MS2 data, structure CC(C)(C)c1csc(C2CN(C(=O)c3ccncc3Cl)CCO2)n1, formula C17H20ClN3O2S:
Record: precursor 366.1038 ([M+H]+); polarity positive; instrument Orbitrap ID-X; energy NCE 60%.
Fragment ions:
strong (>30%): 111.9945 139.0055 139.9895 195.0949
medium (5-30%): 45.0333 121.0394 155.0760 183.0318 184.0790 231.0952 232.1030 267.0719 295.0668
weak (<5%): 114.0102 157.0160 168.0842
